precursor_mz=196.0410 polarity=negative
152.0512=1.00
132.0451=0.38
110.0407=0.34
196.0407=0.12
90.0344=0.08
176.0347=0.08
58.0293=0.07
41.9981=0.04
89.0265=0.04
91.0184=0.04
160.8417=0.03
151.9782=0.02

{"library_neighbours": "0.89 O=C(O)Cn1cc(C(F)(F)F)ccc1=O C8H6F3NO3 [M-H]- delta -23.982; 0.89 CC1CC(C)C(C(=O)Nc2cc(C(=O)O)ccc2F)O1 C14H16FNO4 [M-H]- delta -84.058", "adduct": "[M-H]-", "neutral_mass": "197.0488", "formula": "C9H8FNO3", "groups": "carboxylic acid; amide; benzene ring; aryl fluoride", "smiles": "CC(=O)Nc1cc(C(=O)O)ccc1F", "name": "3-acetamido-4-fluorobenzoic acid", "instrument": "Orbitrap ID-X", "collision_energy": "merged NCE 20/30/60"}
